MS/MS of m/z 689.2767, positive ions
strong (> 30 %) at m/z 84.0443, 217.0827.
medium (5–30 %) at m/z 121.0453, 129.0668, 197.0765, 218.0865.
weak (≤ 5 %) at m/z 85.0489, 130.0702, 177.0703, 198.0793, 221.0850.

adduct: [2M+H]+
neutral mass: 344.1336
formula: C19H18F2N2O2
smiles: O=C1CCC(C(=O)NC(Cc2cccc(F)c2)c2cccc(F)c2)N1
instrument: Bruker timsTOF Pro 2
collision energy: 60 eV
ccs: 243.4
